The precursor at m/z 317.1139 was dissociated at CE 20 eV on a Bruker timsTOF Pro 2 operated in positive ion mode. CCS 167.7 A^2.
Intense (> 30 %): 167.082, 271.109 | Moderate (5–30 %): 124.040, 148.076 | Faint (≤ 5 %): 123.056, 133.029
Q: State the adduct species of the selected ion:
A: [M+H]+
Q: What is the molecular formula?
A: C16H16N2O5
Q: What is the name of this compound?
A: 4-(5-ethyl-1,3-oxazole-4-carbonyl)-2,3,4,5-tetrahydro-1,4-benzoxazepine-5-carboxylic acid
Q: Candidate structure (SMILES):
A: CCc1ocnc1C(=O)N1CCOc2ccccc2C1C(=O)O
